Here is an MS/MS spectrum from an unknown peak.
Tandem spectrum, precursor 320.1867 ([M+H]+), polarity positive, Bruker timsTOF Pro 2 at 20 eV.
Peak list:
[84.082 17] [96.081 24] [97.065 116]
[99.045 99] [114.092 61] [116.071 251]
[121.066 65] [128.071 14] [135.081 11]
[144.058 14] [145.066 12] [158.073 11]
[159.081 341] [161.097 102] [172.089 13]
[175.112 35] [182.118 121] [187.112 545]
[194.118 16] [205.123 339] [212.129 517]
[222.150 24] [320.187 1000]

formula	C18H25NO4
smiles	C1CC(C(=O)NCC2(c3ccc(OC)cc3)CCOCC2)CO1
name	N-{[4-(4-methoxyphenyl)oxan-4-yl]methyl}oxolane-3-carboxamide
